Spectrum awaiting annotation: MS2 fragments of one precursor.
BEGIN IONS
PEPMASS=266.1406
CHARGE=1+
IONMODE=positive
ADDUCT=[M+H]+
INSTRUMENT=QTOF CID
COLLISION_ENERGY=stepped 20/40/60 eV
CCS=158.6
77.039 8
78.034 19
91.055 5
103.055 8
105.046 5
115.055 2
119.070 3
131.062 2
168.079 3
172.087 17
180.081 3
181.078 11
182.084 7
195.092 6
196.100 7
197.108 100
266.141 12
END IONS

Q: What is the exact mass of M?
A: 265.1327
Q: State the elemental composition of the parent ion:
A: C15H16N5+
Q: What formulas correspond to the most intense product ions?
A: 197.108 C13H13N2+; 172.087 C10H10N3+; 78.034 C5H4N+
Q: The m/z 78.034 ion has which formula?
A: C5H4N+
Q: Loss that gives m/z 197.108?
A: C2H3N3
Q: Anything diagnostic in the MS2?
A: 91.055 = benzyl/tropylium, 77.039 = phenyl
Q: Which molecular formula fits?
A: C15H15N5
Q: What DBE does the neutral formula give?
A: 11
Q: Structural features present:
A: aniline nitrogen; benzene ring; pyridine
Q: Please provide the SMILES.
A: c1ccc(NCc2cccc(Cn3cncn3)c2)nc1
